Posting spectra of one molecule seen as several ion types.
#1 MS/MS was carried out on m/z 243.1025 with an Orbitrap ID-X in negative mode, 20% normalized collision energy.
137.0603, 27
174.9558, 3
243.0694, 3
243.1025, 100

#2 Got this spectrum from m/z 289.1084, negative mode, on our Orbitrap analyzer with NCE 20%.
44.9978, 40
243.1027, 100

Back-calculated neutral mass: 244.1098 from 243.1025 as [M-H]-, 244.1102 from 289.1084 as [M+HCOO]-.
{"formula": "C15H16O3", "fragments": "from the [M-H]- precursor, 137.0603 C8H9O2-", "class": "Phenylpropanoids and polyketides > Stilbenes", "np_class": "Shikimates and Phenylpropanoids > Stilbenoids", "name": "Batatasin IV", "smiles": "COc1cc(O)cc(CCc2ccccc2O)c1"}
